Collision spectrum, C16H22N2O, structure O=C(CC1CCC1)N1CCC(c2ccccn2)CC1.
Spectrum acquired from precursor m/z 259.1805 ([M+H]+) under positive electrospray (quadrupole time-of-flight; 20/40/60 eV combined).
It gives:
117.058 <16> = C8H7N+
118.066 <9> = C8H8N+
120.082 <2> = C8H10N+
130.066 <10> = C9H8N+
131.074 <11> = C9H9N+
144.082 <3> = C10H10N+
146.097 <58> = C10H12N+
161.108 <12> = C10H13N2+
163.124 <100> = C10H15N2+
259.181 <66> = C16H23N2O+
